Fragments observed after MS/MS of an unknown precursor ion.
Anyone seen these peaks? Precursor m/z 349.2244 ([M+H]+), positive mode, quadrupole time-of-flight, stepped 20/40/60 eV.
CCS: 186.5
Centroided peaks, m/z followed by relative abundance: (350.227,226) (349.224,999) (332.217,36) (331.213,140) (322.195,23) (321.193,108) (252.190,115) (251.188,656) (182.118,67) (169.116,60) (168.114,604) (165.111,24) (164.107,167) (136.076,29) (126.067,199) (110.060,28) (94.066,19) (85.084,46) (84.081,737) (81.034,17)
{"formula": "C18H28N4O3", "smiles": "CC(C)N(C)c1cnn(C2CCCN(C(=O)C3(O)CCC3)C2)c(=O)c1"}
